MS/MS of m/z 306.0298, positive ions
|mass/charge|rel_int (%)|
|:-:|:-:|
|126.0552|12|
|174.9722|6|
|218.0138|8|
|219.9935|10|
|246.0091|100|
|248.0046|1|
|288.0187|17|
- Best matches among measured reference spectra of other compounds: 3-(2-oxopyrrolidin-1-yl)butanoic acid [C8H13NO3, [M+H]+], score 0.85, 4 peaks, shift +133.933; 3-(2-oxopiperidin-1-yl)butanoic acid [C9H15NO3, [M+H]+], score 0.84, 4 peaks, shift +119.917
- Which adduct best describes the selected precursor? [M+H]+
- Formula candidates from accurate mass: C12H13Cl2NO4 (+1.2 ppm), C16H4FN3O3 (-3.8 ppm), C14H9FNO4P (-9.2 ppm), C8H17ClNO5PS (-9.3 ppm); 67 CHNOPSFCl formulas within 10 ppm
- Suggest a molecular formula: C12H13Cl2NO4
- Proposed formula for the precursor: C12H14Cl2NO4+
- Which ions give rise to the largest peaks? 288.0187 C12H12Cl2NO3+; 246.0091 C10H10Cl2NO2+; 219.9935 C8H8Cl2NO2+; 218.0138 C9H10Cl2NO+; 126.0552 C6H8NO2+
- SMILES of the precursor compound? CC(CC(=O)O)NC(=O)COc1ccc(Cl)cc1Cl
- What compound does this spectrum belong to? 3-[2-(2,4-dichlorophenoxy)acetamido]butanoic acid
- Which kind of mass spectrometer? Bruker timsTOF Pro 2
- Which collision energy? 20 eV
- Collision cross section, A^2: 165.9
